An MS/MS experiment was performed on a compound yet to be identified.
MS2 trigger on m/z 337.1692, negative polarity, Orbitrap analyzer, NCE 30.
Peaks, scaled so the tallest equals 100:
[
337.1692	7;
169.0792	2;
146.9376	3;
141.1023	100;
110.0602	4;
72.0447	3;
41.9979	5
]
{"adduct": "[M-H]-", "formula": "C16H26N4O2S", "smiles": "CNC(=O)C1CCCN(C(=O)Nc2sc(C)nc2CC(C)C)C1"}
